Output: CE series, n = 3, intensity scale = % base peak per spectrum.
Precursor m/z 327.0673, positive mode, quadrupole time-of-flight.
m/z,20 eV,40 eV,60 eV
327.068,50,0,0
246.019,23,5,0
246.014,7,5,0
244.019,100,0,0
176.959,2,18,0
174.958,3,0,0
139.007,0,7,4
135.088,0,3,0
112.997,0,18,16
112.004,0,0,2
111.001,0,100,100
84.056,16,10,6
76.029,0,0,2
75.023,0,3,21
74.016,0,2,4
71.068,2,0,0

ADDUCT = [M+H]+
FORMULA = C13H15ClN4O2S
SMILES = Cn1cnnc1C1CCCN1S(=O)(=O)c1ccc(Cl)cc1
